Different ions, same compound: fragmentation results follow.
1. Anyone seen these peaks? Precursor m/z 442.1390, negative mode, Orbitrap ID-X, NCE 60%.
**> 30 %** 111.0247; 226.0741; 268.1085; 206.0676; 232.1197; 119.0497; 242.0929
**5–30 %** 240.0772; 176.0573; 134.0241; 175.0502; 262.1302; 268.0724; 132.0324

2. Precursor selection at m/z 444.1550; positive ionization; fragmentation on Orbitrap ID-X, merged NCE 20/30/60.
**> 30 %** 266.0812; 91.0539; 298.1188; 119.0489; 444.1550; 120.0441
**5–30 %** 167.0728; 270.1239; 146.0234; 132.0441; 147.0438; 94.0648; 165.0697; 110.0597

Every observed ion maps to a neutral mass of 443.1463 from 442.1390 as [M-H]-; 443.1477 from 444.1550 as [M+H]+.
FORMULA	C25H21N3O5
FRAGMENTS	from the [M-H]- precursor, 268.1085 C15H14N3O2-, 242.0929 C13H12N3O2-, 240.0772 C13H10N3O2-, 134.0241 C7H4NO2-, 119.0497 C8H7O-
SMILES	CC1Oc2ccc(NC(=O)c3cccc(NC(=O)C4Cc5ccccc5O4)c3)cc2NC1=O
